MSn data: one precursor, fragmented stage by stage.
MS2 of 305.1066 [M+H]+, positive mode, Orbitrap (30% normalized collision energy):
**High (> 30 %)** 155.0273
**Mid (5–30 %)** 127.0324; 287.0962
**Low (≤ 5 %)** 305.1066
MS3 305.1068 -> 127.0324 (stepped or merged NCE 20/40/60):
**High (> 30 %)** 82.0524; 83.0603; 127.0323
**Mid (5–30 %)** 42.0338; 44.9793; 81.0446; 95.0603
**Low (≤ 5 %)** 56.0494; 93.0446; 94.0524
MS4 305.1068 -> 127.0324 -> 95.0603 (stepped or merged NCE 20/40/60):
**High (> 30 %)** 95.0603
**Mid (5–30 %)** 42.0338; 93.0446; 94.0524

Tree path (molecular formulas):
C14H17N4O2S+ -(C9H10N2O2)-> C5H7N2S+ -(S)-> C5H7N2+
Q: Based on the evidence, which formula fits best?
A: C14H16N4O2S
Q: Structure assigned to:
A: N-[4-(acetylamino)phenyl]-2-[(1-methyl-1H-imidazol-2-yl)sulfanyl]acetamide
Q: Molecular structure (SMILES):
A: CC(=O)Nc1ccc(NC(=O)CSc2nccn2C)cc1
